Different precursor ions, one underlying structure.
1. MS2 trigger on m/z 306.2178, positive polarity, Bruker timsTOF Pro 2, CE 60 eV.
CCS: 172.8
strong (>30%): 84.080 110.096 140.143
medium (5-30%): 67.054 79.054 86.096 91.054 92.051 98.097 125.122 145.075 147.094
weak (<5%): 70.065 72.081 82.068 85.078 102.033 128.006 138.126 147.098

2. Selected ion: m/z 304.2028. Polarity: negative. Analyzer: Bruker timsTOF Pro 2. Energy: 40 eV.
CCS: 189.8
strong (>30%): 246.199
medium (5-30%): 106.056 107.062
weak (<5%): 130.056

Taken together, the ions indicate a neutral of 305.2105 from 306.2178 as [M+H]+, 305.2101 from 304.2028 as [M-H]-.
1. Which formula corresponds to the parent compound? C17H27N3O2
2. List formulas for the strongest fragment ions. from the [M-H]- precursor, 130.056 C8H6N2-, 107.062 C6H7N2-, 106.056 C6H6N2-
3. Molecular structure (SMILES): c1(NC2CCN(CC(C)C)CC2)cccc(NC(=O)CO)c1
4. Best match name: 2-hydroxy-N-(3-{[1-(2-methylpropyl)piperidin-4-yl]amino}phenyl)acetamide
